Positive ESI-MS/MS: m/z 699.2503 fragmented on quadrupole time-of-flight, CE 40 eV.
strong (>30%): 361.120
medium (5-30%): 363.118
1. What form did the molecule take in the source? [2M+Na]+
2. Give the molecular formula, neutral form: C16H22N2O4S
3. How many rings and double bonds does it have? 7
